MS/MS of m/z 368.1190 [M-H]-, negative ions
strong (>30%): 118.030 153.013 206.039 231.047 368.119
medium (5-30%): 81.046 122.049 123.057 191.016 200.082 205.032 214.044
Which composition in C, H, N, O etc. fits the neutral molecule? C18H19N5O2S. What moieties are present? methoxy, thioether, benzene ring, pyrimidine. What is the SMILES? c1ccc(-c2nnc(SCc3nc(C)cc(O)n3)n2CC=C)c(OC)c1. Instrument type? Bruker timsTOF Pro 2. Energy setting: 20/40/60 eV combined. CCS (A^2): 184.4.
